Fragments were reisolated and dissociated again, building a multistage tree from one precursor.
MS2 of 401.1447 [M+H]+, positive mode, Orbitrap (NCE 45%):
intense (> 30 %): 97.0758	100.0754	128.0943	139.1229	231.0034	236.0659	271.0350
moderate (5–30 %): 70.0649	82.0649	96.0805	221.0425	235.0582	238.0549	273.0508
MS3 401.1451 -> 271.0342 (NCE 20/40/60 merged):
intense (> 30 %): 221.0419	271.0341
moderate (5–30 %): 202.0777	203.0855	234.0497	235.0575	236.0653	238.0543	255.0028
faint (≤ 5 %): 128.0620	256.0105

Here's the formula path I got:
C22H26ClN2OS+ -(C6H14N2O)-> C16H12ClS+
Q: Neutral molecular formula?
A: C22H25ClN2OS
Q: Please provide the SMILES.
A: OCCN1CCN(CCC=C2c3ccccc3Sc3ccc(Cl)cc32)CC1
Q: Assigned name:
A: Zuclopenthixol
